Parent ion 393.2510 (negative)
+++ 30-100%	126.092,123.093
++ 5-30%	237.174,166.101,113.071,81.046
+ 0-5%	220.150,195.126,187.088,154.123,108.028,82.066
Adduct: [M+HCOO]-
Neutral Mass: 348.2525
Candidate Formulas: C19H32N4O2 (+0.8 ppm), C19H40OS2 (+2.1 ppm), C16H33FN4O3 (-2.5 ppm), C18H37ClN2O2 (-4.5 ppm), C15H28N10 (+8.5 ppm); 14 CHNOPSFCl formulas within 10 ppm
Formula: C19H32N4O2
Fragments: 126.092 C7H12NO-; 123.093 C7H11N2-; 81.046 C4H5N2-
Smiles: Cc1nn(C(C)C)cc1C(=O)NC(C)C(C)NC(=O)C1CCCCC1
Instrument: Bruker timsTOF Pro 2
Collision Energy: 60 eV
Ccs: 202.7
